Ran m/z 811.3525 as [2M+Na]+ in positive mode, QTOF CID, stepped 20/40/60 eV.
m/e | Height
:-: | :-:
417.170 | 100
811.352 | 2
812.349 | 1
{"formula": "C22H23FN4O2"}
